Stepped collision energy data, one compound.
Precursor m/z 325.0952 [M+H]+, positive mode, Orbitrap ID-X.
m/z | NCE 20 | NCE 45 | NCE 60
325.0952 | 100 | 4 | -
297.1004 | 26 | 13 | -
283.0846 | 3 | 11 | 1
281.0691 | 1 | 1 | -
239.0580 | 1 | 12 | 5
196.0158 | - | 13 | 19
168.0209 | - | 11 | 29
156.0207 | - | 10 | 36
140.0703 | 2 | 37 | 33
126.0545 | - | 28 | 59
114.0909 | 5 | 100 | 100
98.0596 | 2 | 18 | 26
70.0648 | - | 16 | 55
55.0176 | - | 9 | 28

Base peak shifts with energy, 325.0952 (C15H18ClN2O4+) first, then 114.0909 (C6H12NO+) at the top of the ramp.
Q: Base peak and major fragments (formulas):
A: 297.1004 C14H18ClN2O3+, 283.0846 C13H16ClN2O3+, 239.0580 C11H12ClN2O2+, 196.0158 C9H7ClNO2+, 168.0209 C8H7ClNO+, 156.0207 C7H7ClNO+, 140.0703 C7H10NO2+, 126.0545 C6H8NO2+
Q: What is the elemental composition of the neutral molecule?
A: C15H17ClN2O4
Q: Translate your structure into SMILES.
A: COc1ccc(N2C(=O)CC(N3CCOCC3)C2=O)cc1Cl
Q: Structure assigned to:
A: 1-(3-chloro-4-methoxyphenyl)-3-(4-morpholinyl)-2,5-pyrrolidinedione
